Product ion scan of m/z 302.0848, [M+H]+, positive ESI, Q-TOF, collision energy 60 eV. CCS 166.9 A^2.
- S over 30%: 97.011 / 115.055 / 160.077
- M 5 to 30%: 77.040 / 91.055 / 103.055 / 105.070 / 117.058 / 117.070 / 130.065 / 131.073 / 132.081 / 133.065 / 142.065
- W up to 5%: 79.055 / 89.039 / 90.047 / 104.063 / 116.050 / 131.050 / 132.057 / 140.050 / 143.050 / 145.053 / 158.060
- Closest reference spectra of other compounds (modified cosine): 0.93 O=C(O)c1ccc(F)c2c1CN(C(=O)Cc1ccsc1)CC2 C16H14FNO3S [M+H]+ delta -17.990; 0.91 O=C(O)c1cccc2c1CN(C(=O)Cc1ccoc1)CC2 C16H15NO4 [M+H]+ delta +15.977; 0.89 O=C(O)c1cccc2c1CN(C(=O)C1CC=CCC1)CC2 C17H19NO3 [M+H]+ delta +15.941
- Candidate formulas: C7H17FN5O3PS (+0.5 ppm), C16H15NO3S (+0.9 ppm), C14H12FN5S (-7.4 ppm); 46 CHNOPSFCl formulas within 10 ppm
- Based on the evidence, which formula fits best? C16H15NO3S
- Which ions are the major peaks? 160.077 C10H10NO+, 130.065 C9H8N+, 117.058 C8H7N+, 115.055 C9H7+, 105.070 C8H9+, 103.055 C8H7+, 97.011 C5H5S+, 91.055 C7H7+
- Proposed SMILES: c1cc(CC(=O)N2CCc3cccc(C(=O)O)c3C2)cs1
